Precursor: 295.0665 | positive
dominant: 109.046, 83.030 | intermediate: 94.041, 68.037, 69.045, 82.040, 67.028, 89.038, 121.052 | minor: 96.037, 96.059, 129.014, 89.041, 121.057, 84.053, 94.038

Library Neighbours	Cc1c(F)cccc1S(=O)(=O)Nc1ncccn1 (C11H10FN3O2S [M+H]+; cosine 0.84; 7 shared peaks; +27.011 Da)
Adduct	[M+H]+
Candidate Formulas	C12H11FN4O2S (+1.9 ppm), C12H14N4OS2 (-5.7 ppm), C13H12FN2O3P (+7.7 ppm), C8H17ClF2N2O3S (-8.2 ppm); 57 CHNOPSFCl formulas within 10 ppm
Formula	C12H11FN4O2S
Fragments	109.046 C7H6F+; 69.045 C3H5N2+; 68.037 C3H4N2+
Rdbe	9
Groups	nitrile, sulfonamide, benzene ring, pyrazole, aryl fluoride
Name	N-[1-(cyanomethyl)-1H-pyrazol-4-yl]-3-fluoro-5-methylbenzene-1-sulfonamide
Smiles	Cc1cc(F)cc(S(=O)(=O)Nc2cnn(CC#N)c2)c1
Instrument	Bruker timsTOF Pro 2
Collision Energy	60 eV
Ccs	173.1
